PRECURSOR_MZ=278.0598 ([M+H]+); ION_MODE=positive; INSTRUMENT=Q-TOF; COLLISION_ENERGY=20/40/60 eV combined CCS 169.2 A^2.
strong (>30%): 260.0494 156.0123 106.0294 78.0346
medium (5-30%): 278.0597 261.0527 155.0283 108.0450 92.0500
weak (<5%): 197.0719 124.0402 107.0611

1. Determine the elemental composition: C12H11N3O3S
2. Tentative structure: c1(S(N)(=O)=O)ccc(NC(=O)c2ccccn2)cc1
